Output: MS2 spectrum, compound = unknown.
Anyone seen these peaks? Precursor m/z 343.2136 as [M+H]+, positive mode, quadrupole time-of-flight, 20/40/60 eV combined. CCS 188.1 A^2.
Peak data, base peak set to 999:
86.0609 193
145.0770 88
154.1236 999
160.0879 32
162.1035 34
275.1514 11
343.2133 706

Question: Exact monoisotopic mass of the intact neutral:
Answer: 342.2056
Question: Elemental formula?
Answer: C19H26N4O2
Question: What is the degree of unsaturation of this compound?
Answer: 9
Question: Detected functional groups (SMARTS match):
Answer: amide; tertiary amine; benzene ring; morpholine; imidazole
Question: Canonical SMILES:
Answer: O=C(NCc1nc2cc(C)ccc2[nH]1)C1COCCN1CC1CCC1
